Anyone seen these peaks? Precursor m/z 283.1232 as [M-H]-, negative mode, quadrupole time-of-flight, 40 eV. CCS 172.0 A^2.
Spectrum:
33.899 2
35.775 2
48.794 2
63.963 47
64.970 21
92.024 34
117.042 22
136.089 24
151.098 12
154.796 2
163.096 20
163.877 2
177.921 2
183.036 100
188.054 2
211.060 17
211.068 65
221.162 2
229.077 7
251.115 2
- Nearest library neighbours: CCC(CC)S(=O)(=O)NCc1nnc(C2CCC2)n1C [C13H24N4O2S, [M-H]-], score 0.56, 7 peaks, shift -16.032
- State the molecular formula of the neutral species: C12H20N4O2S
- Precursor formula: C12H19N4O2S-
- Structure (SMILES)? C=CCCS(=O)(=O)NCc1nnc(C2CCC2)n1C
